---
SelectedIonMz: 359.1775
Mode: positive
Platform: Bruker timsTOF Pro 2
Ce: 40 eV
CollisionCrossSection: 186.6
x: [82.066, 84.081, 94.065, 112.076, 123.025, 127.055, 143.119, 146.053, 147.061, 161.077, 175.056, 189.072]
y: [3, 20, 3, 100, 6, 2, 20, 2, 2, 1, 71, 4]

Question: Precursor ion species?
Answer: [M+H]+
Question: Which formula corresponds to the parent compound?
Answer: C20H23FN2O3
Question: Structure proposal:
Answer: CNC(=O)C1CCN(C(=O)CCc2ccc(-c3ccccc3F)o2)CC1
